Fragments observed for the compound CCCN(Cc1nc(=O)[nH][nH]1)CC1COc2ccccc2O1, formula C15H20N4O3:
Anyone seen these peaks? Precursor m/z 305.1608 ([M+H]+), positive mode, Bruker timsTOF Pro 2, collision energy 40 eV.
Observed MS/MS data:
- m/z:86.0348 | relInt:4
- m/z:86.0967 | relInt:100
- m/z:91.0542 | relInt:4
- m/z:98.0351 | relInt:34
- m/z:98.0964 | relInt:6
- m/z:109.0288 | relInt:3
- m/z:112.1122 | relInt:18
- m/z:113.0461 | relInt:3
- m/z:119.0496 | relInt:4
- m/z:121.0286 | relInt:7
- m/z:121.0654 | relInt:4
- m/z:126.0668 | relInt:4
- m/z:127.0617 | relInt:4
- m/z:149.0605 | relInt:9
- m/z:155.0930 | relInt:17
- m/z:166.0870 | relInt:8
- m/z:169.1082 | relInt:7
- m/z:197.1396 | relInt:7
- m/z:208.1338 | relInt:4
- m/z:220.1340 | relInt:51
